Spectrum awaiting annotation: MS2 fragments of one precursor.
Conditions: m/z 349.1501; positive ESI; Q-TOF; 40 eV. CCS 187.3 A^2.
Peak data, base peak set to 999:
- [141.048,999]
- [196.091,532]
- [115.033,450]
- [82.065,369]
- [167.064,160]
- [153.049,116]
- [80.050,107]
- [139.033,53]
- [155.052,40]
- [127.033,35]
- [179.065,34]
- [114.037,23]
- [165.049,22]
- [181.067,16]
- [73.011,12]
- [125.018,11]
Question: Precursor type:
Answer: [M+H]+
Question: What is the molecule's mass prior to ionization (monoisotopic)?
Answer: 348.1420
Question: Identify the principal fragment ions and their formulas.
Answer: 141.048 C6H9N2S+, 127.033 C5H7N2S+, 115.033 C4H7N2S+, 82.065 C5H8N+, 80.050 C5H6N+
Question: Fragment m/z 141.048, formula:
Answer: C6H9N2S+
Question: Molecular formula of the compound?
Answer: C17H21FN4OS
Question: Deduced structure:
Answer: c1(NC(=O)CCN2CCN(c3ncc(C)s3)CC2)ccccc1F
